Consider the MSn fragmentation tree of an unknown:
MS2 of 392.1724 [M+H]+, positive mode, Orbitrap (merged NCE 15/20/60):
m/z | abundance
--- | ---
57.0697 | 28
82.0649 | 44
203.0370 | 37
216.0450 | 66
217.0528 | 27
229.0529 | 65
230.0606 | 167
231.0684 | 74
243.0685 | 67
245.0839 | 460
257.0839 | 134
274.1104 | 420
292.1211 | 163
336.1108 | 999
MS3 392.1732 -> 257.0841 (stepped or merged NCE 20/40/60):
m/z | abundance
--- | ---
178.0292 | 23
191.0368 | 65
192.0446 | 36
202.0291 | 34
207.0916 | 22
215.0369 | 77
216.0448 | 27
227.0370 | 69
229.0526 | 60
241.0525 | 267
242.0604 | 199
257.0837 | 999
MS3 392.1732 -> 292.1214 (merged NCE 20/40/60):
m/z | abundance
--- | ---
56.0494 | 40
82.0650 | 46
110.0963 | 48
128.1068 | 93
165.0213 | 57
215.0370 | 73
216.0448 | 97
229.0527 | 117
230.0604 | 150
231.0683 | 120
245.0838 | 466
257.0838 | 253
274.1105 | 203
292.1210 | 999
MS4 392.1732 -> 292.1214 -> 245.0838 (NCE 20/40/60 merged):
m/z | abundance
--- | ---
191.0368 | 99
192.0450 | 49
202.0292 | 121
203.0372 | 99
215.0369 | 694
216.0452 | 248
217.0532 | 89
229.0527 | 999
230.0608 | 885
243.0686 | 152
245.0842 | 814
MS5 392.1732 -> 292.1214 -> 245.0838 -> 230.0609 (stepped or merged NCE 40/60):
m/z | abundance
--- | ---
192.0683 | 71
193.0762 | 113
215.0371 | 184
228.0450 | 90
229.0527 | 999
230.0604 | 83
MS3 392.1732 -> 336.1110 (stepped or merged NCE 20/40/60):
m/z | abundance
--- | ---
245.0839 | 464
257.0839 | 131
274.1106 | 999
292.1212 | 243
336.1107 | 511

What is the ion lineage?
C20H27ClN3O3+ -(C5H13NO3)-> C15H14ClN2+
C20H27ClN3O3+ -(C5H8O2)-> C15H19ClN3O+ -(CH5NO)-> C14H14ClN2+ -(CH3)-> C13H11ClN2+
C20H27ClN3O3+ -(C4H8)-> C16H19ClN3O3+
{"formula": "C20H26ClN3O3", "smiles": "n1cc2ccc(C(C)(O)C3CCN(C(=O)OC(C)(C)C)CC3)nc2cc1Cl"}
